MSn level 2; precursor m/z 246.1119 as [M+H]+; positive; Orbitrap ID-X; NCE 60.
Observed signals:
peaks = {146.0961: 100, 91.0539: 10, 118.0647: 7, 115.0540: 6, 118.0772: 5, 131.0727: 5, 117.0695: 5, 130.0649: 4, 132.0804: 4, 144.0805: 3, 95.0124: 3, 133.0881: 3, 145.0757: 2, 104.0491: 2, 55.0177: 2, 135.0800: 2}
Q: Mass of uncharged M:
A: 245.1052
Q: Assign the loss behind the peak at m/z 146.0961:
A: C4H4O3
Q: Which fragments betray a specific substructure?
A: 91.0539 = benzyl/tropylium
Q: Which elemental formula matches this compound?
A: C14H15NO3
Q: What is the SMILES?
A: O=C(O)C1CC(=O)N(c2ccc3c(c2)CCC3)C1
